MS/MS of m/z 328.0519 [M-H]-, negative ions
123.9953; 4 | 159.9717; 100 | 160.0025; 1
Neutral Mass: 329.0585
Candidate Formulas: C10H14ClF2N3O5 (+0.5 ppm), C15H17Cl2NO3 (+1.9 ppm), C14H17ClNO4P (+2.4 ppm), C11H10ClF2N7O (-3.5 ppm); 43 CHNOPSFCl formulas within 5 ppm
Formula: C15H17Cl2NO3
Smiles: CC1CC(CC(C)C(=O)Nc2cc(Cl)ccc2Cl)C(=O)O1
Instrument: Orbitrap ID-X
Collision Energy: NCE 60%
